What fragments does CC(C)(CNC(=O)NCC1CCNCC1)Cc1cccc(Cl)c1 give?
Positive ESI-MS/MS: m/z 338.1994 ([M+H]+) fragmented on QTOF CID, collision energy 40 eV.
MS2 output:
strong (>30%): 98.0973 141.1033
medium (5-30%): 125.0161 139.0321
